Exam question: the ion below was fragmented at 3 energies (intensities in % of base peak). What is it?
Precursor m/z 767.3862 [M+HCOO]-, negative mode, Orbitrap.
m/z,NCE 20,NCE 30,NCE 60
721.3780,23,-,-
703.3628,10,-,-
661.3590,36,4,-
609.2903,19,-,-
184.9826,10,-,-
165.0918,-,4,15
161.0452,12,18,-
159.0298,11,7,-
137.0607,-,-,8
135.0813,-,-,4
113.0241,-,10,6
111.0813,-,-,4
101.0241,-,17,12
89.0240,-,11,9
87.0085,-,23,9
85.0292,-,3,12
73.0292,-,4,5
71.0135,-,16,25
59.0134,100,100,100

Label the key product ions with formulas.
721.3780 C38H57O13-, 661.3590 C36H53O11-, 165.0918 C10H13O2-, 161.0452 C6H9O5-, 159.0298 C6H7O5-, 113.0241 C5H5O3-, 101.0241 C4H5O3-, 89.0240 C3H5O3-
Identify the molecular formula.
C38H58O13
What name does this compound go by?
Arvenin II
Annotation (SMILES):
CC(=O)OC(C)(C)CCC(=O)C(C)(O)C1C(O)CC2(C)C3CC=C4C(CC(OC5OC(CO)C(O)C(O)C5O)C(=O)C4(C)C)C3(C)C(=O)CC12C
